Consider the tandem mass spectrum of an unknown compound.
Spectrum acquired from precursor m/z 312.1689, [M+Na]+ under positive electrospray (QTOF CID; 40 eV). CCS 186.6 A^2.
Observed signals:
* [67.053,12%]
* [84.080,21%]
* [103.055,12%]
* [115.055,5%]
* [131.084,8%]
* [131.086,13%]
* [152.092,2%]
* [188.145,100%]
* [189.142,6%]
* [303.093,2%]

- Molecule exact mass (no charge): 289.1790
- Elemental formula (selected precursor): C16H23N3NaO2+
- Label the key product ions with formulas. 189.142 C12H17N2+, 188.145 C13H18N+, 131.086 C10H11+, 115.055 C9H7+, 103.055 C8H7+, 84.080 C5H10N+, 67.053 C5H7+
- Ion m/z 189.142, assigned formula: C12H17N2+
- Neutral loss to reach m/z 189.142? C4H6NNaO2
- Diagnostic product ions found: 84.080 = tetrahydropyridinium (piperidine type)
- Chemical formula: C16H23N3O2
- Count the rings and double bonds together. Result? 7
- Moieties: amide, tertiary amine, urea, benzene ring, piperidine
- 2D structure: CNC(=O)NC(=O)C(C)N1CCC(c2ccccc2)CC1
